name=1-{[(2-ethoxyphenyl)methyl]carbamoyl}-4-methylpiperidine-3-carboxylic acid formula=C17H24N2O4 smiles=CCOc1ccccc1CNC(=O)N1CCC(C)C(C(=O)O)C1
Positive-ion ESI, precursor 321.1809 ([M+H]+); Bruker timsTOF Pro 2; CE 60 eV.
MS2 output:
65.039:5[C5H5+] 69.070:2[C5H9+] 77.039:19[C6H5+] 79.054:12[C6H7+] 91.055:100[C7H7+] 98.097:15[C6H12N+] 105.070:3[C8H9+] 107.050:23[C7H7O+] 107.086:3[C8H11+] 115.055:5[C9H7+] 135.081:3[C9H11O+]
CCS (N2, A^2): 172.7
